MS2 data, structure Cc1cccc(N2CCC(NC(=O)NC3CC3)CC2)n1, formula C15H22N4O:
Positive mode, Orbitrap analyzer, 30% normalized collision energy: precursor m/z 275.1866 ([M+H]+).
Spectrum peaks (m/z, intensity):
large (> 30 %)	218.1288 [C12H16N3O+], 121.0759 [C7H9N2+]
medium (5–30 %)	175.1230 [C11H15N2+], 190.1336 [C11H16N3+], 192.1494 [C11H18N3+], 178.1337 [C10H16N3+], 58.0650 [C3H8N+]
small (≤ 5 %)	275.1869 [C15H23N4O+], 133.0757 [C8H9N2+], 82.0648 [C5H8N+], 204.1130 [C11H14N3O+]
